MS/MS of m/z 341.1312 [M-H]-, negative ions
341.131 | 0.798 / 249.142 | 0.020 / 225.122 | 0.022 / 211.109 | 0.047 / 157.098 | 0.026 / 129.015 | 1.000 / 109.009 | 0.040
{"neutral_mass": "342.1391", "formula": "C16H20F2N2O4", "smiles": "CC(Oc1cccc(F)c1F)C(=O)N1CCN(C(C)C(=O)O)CC1", "instrument": "Bruker timsTOF Pro 2", "collision_energy": "stepped 20/40/60 eV", "ccs": "187.5"}
